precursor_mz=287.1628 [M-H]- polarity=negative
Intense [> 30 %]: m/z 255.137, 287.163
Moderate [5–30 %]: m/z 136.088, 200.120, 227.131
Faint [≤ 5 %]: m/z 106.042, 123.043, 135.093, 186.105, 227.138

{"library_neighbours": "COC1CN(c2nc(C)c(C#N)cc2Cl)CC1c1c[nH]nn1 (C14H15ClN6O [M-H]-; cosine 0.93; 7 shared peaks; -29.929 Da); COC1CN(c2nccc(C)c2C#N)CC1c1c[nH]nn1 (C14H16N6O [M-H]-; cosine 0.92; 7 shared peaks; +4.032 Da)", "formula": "C14H20N6O", "smiles": "CCc1nc(C)cc(N2CC(OC)C(c3c[nH]nn3)C2)n1", "name": "2-ethyl-4-[(3S,4S)-3-methoxy-4-(1H-1,2,3-triazol-4-yl)pyrrolidin-1-yl]-6-methylpyrimidine", "instrument": "Bruker timsTOF Pro 2", "collision_energy": "stepped 20/40/60 eV", "ccs": "180.0"}
